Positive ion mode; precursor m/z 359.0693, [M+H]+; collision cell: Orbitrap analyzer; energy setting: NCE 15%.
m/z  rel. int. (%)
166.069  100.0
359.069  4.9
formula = C15H16F2N2O2S2
smiles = C1(NS(=O)(=O)c2c(F)cccc2F)(c2nc(C)cs2)CCCC1
